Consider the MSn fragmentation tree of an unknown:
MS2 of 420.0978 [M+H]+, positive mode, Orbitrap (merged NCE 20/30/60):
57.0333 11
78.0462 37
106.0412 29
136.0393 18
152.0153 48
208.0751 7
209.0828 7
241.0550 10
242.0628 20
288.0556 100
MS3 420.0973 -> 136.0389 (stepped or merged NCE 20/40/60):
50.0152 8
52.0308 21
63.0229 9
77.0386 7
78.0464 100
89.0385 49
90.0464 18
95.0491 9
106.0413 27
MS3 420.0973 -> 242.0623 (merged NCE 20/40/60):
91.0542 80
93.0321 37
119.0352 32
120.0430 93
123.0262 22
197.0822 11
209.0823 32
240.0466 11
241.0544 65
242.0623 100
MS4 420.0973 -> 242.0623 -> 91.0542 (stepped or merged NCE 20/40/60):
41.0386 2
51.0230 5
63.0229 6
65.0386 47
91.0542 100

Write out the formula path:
C17H18N5O6S+ -(C10H12N4O4S)-> C7H6NO2+
1. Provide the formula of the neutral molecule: C17H17N5O6S
2. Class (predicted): Nucleosides, nucleotides, and analogues / Purine nucleosides
3. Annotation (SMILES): O=[N+]([O-])c1ccc(CSc2ncnc3c2ncn3C2OC(CO)C(O)C2O)cc1
